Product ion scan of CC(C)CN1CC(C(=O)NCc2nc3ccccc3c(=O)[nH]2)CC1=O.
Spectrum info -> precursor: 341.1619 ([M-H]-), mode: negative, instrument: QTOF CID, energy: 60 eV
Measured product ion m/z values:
145.0406, 526 C8H5N2O-
157.0400, 23 C9H5N2O-
158.0482, 208 C9H6N2O-
172.0521, 26 C9H6N3O-
174.0674, 999 C9H8N3O-
228.0760, 22 C12H10N3O2-
Collision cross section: 188.0
